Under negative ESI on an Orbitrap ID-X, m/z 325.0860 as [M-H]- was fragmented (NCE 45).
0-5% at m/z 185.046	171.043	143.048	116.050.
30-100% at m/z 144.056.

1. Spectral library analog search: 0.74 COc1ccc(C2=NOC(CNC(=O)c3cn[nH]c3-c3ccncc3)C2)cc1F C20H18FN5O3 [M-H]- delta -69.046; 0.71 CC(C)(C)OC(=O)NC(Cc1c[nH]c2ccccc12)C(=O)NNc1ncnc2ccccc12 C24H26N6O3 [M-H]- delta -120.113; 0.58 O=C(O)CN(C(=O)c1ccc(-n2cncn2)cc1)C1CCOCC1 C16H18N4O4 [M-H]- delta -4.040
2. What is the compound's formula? C17H15ClN4O
3. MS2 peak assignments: 144.056 C8H6N3-, 116.050 C8H6N-
4. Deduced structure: CC(NC(=O)c1cn[nH]c1-c1cccnc1)c1ccc(Cl)cc1
